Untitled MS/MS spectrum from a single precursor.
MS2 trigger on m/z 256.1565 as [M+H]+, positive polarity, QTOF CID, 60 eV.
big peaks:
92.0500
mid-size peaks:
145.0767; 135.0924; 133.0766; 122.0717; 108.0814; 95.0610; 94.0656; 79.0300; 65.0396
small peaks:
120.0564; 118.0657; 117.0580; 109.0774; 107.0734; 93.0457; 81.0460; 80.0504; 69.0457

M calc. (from [M+H]+): 256.1565 - 1.0073 = 255.1492 Da
Tolerance 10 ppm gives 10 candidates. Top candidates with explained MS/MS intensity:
C11H18FN5O -1.2 ppm, 80%
C14H17N5 +3.2 ppm, 80%
C13H22ClN3 -3.9 ppm, 71%
C11H21N5S -10.0 ppm, 78%
Parsimony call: C14H17N5 (+3.2 ppm, RDBE 9) beats C11H18FN5O, which covers the fragments equally but needs more heteroatom kinds.
Fragment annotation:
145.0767 C9H9N2+, loss of C5H9N3
135.0924 C8H11N2+, loss of C6H7N3
133.0766 C8H9N2+, loss of C6H9N3
122.0717 C6H8N3+, loss of C8H10N2
118.0657 C8H8N+, loss of C6H10N4
109.0774 C6H9N2+, loss of C8H9N3
94.0656 C6H8N+, loss of C8H10N4
92.0500 C6H6N+, loss of C8H12N4
79.0300 C4H3N2+, loss of C10H15N3
Fragments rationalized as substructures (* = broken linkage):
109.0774 *N(*)c1cc(C)ccn1
94.0656 *c1cc(C)ccn1
92.0500 *c1cc(C)ccn1
79.0300 *c1cnccn1
Thus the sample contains 2-[4-(4-methylpyridin-2-yl)piperazin-1-yl]pyrazine (C14H17N5), drawn as Cc1ccnc(N2CCN(c3cnccn3)CC2)c1.
